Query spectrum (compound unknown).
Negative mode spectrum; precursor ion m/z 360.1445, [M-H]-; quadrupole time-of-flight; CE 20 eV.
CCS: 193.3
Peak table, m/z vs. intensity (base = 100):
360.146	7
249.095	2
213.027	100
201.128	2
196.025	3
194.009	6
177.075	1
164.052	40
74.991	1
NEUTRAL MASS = 361.1512
PRECURSOR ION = C20H23FNO2S-
FRAGMENTS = 213.027 C9H8FNO2S-; 194.009 C9H5FNOS-; 164.052 C9H7FNO-
FORMULA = C20H24FNO2S
RDBE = 9
GROUPS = amide; benzene ring; aryl fluoride
SMILES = CC(C)(C)c1ccc(CS(=O)CCC(=O)Nc2ccc(F)cc2)cc1
